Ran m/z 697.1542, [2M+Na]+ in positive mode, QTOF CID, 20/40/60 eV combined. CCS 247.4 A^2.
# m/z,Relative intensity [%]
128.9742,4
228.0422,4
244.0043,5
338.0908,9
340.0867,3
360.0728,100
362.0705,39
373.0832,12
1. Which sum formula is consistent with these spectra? C15H16ClN3O4
2. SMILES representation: CC1OCCN(C(=O)c2ccoc2Cl)C1c1nc(C2CC2)no1
3. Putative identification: (2R,3S)-4-(2-chlorofuran-3-carbonyl)-3-(3-cyclopropyl-1,2,4-oxadiazol-5-yl)-2-methylmorpholine
